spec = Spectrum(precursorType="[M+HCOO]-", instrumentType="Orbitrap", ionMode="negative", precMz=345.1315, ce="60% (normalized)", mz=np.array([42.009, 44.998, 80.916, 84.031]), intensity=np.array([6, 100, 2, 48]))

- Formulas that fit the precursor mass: C14H16N6O2 (-0.6 ppm), C14H24N2OS2 (+1.0 ppm), C13H26ClFO2S (+2.3 ppm), C19H18F2O (+2.4 ppm), C13H20N2O6 (+3.9 ppm); 18 CHNOPSFCl formulas within 5 ppm
- Formula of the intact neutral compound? C14H16N6O2
- Structure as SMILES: CC(O)c1ccc(-c2ccc(CNn3nnnc3N)o2)cc1
